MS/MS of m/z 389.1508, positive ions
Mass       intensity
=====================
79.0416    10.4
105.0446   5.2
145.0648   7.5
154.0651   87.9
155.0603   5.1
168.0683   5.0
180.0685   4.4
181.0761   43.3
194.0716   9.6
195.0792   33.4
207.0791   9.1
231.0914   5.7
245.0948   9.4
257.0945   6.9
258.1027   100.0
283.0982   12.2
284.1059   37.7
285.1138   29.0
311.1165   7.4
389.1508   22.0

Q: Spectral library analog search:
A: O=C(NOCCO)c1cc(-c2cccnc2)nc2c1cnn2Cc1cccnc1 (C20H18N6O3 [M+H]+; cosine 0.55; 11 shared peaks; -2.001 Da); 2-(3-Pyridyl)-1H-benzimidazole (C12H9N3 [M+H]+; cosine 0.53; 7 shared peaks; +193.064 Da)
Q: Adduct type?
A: [M+H]+
Q: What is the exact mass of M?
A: 388.1436
Q: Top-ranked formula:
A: C24H16N6
Q: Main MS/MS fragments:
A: 195.0792 C12H9N3+; 194.0716 C12H8N3+; 79.0416 C5H5N+
Q: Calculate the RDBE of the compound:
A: 20
Q: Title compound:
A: Ridinilazole
Q: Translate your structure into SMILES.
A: c1cc(-c2nc3ccc(-c4ccc5nc(-c6ccncc6)[nH]c5c4)cc3[nH]2)ccn1
Q: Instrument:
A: Orbitrap ID-X
Q: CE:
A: 75% (normalized)
